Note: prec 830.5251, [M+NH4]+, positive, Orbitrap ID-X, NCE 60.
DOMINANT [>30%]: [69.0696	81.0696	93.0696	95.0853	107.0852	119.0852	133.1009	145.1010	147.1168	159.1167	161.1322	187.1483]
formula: C43H72O14
diagnostic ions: 69.0696 = prenyl cation
rdbe: 8
class: Steroids and steroid derivatives / Steroidal glycosides
np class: Terpenoids / Triterpenoids
smiles: COC1C=C2C(CCC(OC3OC(CO)C(O)C(O)C3O)C2(C)C)C2(C)CCC3(C)C(C(C)C(O)C(C=C(C)C)OC4OC(CO)C(O)C(O)C4O)CCC3(C)C12
name: Karaviloside V
reported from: Momordica charantia
